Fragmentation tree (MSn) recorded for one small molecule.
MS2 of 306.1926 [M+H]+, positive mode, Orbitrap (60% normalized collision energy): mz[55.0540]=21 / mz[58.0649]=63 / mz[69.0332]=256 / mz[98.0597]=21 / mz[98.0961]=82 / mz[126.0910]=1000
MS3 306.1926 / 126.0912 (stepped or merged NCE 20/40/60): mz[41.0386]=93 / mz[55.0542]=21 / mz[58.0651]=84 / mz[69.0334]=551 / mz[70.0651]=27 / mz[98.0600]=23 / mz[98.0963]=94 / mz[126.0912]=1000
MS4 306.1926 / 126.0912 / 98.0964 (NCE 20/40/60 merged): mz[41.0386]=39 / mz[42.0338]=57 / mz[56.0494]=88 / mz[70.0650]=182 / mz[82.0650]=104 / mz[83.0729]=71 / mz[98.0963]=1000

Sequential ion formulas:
C15H24N5O2+, minus C8H12N4O gives C7H12NO+, minus CO gives C6H12N+
MolecularFormula: C15H23N5O2. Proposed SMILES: CCC(C(=O)N1CC(n2nc(C)nc2C)C1)N1CCCC1=O.
